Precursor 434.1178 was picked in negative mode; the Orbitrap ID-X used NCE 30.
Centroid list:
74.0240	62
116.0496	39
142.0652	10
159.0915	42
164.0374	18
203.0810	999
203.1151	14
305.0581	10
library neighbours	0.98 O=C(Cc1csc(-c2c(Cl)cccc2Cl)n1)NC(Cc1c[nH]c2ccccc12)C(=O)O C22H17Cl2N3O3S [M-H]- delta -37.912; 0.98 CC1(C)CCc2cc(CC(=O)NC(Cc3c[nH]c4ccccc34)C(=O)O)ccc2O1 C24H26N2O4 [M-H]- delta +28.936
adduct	[M-H]-
formula	C23H21N3O4S
precursor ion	C23H20N3O4S-
groups	carboxylic acid, amide, methoxy, benzene ring, indole, thiazole
smiles	COc1cccc(-c2nc(CC(=O)NC(Cc3c[nH]c4ccccc34)C(=O)O)cs2)c1
